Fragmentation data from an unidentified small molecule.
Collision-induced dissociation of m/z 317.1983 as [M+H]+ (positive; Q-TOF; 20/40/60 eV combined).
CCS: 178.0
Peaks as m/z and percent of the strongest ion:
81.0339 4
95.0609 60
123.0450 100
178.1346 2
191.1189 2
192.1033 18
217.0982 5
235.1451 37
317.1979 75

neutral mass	316.1899
precursor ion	C17H25N4O2+
fragments	235.1451 C13H19N2O2+; 217.0982 C12H13N2O2+; 192.1033 C11H14NO2+; 123.0450 C7H7O2+; 95.0609 C5H7N2+
formula	C17H24N4O2
rdbe	8
groups	amide; tertiary amine; piperidine; furan; imidazole
smiles	Cc1cc(C(=O)NC2CCN(Cc3nccn3C)CC2)c(C)o1
